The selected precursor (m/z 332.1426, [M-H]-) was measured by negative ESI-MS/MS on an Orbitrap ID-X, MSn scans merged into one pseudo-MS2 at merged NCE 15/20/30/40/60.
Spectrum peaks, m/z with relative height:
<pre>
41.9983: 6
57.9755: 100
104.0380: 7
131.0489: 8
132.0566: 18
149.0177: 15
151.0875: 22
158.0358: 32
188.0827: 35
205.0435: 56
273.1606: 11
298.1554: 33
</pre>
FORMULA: C17H23N3O2S
PRECURSOR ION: C17H22N3O2S-
DIAGNOSTIC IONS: 41.9983 = cyanate
SMILES: c1(NC(=S)NC(=O)C2CCCCC2)cccc(NC(=O)CC)c1
NAME: N-{[3-(propanoylamino)phenyl]carbamothioyl}cyclohexanecarboxamide
